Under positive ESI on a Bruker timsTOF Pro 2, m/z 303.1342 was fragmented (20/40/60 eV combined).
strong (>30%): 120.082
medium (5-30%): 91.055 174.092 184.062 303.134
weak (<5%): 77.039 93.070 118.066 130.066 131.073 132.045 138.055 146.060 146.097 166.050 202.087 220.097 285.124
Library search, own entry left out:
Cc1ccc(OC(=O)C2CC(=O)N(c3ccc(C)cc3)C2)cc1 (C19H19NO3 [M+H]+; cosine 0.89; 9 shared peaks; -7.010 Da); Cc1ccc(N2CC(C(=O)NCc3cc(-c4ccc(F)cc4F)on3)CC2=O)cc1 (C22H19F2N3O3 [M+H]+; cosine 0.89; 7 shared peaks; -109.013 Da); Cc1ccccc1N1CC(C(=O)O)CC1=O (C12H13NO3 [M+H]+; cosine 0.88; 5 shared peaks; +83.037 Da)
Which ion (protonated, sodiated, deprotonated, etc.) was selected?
[M+H]+
Exact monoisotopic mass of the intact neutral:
302.1267
Formulas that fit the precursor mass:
C16H18N2O4 (+0.9 ppm), C11H19ClN6O2 (+3.7 ppm), C12H25F2O2PS (-3.9 ppm), C16H21ClF2O (+6.7 ppm), C14H17F3N2O2 (+9.0 ppm); 41 CHNOPSFCl formulas within 10 ppm
Composition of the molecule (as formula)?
C16H18N2O4
Which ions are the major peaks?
184.062 C8H10NO4+, 174.092 C11H12NO+, 120.082 C8H10N+, 91.055 C7H7+
Compute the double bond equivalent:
9
Structure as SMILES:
Cc1ccc(N2CC(C(=O)NC3(C(=O)O)CC3)CC2=O)cc1
